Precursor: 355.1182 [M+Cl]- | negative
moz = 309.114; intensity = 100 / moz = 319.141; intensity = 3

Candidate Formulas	C15H20N4O4 (+1.1 ppm), C8H17F5N8 (-2.6 ppm), C11H24F3N2O3P (+3.5 ppm); 16 CHNOPSFCl formulas within 5 ppm
Formula	C15H20N4O4
Precursor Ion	C15H20ClN4O4-
Instrument	Orbitrap ID-X
Collision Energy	NCE 15%
